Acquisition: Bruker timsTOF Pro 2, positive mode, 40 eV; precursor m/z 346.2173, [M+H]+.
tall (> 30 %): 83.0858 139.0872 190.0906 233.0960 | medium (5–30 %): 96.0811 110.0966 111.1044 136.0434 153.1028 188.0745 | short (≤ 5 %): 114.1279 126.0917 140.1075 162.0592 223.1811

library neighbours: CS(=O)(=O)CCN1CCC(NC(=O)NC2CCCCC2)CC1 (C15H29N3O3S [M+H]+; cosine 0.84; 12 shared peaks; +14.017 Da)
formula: C16H31N3O3S
rdbe: 3
smiles: CN(CC1CCCC1)C(=O)NC1CCN(CCS(C)(=O)=O)CC1
name: 3-(cyclopentylmethyl)-1-[1-(2-methanesulfonylethyl)piperidin-4-yl]-3-methylurea
